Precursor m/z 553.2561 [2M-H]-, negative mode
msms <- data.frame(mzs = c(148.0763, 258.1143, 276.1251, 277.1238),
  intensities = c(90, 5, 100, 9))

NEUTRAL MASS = 277.1314
FORMULA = C15H19NO4
SMILES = Cc1ccc(C(=O)N2CCC(O)(C(=O)O)CC2)c(C)c1
INSTRUMENT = Bruker timsTOF Pro 2
COLLISION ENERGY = 60 eV
CCS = 242.5
